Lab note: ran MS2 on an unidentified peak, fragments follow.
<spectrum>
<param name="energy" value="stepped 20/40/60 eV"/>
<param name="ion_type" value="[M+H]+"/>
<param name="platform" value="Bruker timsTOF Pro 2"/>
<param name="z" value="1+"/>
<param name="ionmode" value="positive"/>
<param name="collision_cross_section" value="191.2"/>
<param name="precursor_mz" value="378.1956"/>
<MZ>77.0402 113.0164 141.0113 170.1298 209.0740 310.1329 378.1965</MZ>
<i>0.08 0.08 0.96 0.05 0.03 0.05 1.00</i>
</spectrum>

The [M+H]+ assignment implies a neutral mass of 378.1956 - 1.0073 = 377.1883 Da.
57 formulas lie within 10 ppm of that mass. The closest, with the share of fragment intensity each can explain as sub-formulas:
C18H27N5O2S -0.6 ppm, 100%
C15H25F2N5O4 +2.3 ppm, 100%
C20H28ClN3O2 +3.5 ppm, 100%
C19H28N3O3P +4.0 ppm, 100%
Product-ion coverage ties C20H28ClN3O2 with C18H27N5O2S; formula assigned as C20H28ClN3O2 (+3.5 ppm, RDBE 8).
Can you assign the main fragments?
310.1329 C15H21ClN3O2+, loss of C5H8
170.1298 C8H16N3O+, loss of C12H13ClO
141.0113 C7H6ClO+, loss of C13H23N3O
113.0164 C6H6Cl+, loss of C14H23N3O2
77.0402 C6H5+, loss of C14H24ClN3O2; phenyl
Each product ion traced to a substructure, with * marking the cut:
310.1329 *Oc1ccc(Cl)cc1CN1CCC(N2CCNC2=O)CC1
170.1298 *N1CCC(N2CCNC2=O)CC1
141.0113 *Cc1cc(Cl)ccc1O*
113.0164 *c1ccc(Cl)cc1*
Conclusion: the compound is O=C1NCCN1C1CCN(Cc2cc(Cl)ccc2OC2CCCC2)CC1, formula C20H28ClN3O2.
